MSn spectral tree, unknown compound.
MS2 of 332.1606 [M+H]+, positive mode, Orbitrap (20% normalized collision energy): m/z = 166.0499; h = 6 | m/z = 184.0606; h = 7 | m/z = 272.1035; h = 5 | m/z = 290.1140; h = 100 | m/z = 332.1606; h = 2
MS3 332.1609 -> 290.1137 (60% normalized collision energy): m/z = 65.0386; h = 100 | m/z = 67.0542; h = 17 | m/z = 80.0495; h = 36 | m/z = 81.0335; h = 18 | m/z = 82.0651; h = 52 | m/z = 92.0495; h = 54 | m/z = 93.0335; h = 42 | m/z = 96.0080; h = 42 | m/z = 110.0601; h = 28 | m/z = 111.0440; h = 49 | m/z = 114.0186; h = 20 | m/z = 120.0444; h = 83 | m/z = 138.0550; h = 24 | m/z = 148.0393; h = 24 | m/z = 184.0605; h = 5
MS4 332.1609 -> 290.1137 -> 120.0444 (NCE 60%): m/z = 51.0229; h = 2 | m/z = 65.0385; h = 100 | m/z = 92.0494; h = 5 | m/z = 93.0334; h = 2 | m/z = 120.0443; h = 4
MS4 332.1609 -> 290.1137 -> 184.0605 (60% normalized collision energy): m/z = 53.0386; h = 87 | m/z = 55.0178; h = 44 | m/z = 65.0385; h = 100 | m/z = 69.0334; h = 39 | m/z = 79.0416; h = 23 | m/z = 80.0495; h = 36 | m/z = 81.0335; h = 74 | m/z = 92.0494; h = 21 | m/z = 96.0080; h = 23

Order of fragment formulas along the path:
C17H22N3O4+ -(C3H6)-> C14H16N3O4+ -(C7H10N2O3)-> C7H6NO+
1. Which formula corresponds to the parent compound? C17H21N3O4
2. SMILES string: CC(C)Oc1cc(CNC(=O)c2ncoc2C2CCCO2)ccn1
